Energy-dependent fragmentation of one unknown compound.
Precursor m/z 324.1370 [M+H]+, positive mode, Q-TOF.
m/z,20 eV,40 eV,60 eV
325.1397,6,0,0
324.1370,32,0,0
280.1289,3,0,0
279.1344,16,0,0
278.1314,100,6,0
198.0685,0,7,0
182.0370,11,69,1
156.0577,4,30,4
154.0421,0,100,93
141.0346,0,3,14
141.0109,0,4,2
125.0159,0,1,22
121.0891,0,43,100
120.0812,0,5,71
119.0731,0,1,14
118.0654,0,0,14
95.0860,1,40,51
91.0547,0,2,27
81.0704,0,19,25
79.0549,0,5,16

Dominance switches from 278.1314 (C16H21ClNO+) to 121.0891 (C8H11N+) across the collision energy range.
{"fragments": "278.1314 C16H21ClNO+; 182.0370 C9H9ClNO+; 156.0577 C8H11ClN+; 154.0421 C8H9ClN+; 141.0346 C10H5O+; 125.0159 C7H6Cl+; 121.0891 C8H11N+; 120.0812 C8H10N+", "formula": "C17H22ClNO3", "smiles": "Cc1ccc(N(C)C(=O)CC2CCC(C(=O)O)CC2)cc1Cl"}
